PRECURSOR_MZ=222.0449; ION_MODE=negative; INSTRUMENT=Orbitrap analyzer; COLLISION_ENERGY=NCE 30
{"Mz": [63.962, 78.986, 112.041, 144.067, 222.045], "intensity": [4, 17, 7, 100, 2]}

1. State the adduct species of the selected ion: [M-H]-
2. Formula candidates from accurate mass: C8H9N5OS (-2.7 ppm), C7H13NO5S (+3.3 ppm), C9H10N3O2P (+5.0 ppm); 9 CHNOPSFCl formulas within 5 ppm
3. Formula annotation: C7H13NO5S
4. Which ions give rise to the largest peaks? 144.067 C6H10NO3-; 112.041 C5H6NO2-; 78.986 CH3O2S-
5. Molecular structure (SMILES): OC(=O)C1CC(OC)CN1S(C)(=O)=O
6. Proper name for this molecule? rac-(2r,4s)-1-methanesulfonyl-4-methoxypyrrolidine-2-carboxylic acid
